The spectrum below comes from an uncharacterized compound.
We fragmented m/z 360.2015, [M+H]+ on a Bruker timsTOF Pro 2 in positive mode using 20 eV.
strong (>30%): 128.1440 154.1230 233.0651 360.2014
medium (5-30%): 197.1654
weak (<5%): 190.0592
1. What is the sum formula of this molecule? C16H24F3N5O
2. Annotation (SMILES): CC1(C)CCCN(C(=O)NCCNc2nccc(C(F)(F)F)n2)CC1
